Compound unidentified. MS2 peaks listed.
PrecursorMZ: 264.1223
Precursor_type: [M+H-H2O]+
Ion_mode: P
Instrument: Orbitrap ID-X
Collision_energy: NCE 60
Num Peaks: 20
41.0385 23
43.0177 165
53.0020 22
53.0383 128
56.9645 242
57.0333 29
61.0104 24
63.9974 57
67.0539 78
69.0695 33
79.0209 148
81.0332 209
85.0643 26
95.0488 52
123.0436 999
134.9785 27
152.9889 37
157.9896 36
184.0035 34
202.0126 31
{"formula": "C14H19NO5", "smiles": "Cc1cc(C(=O)NCC2(C(=O)O)CCOCC2)c(C)o1"}
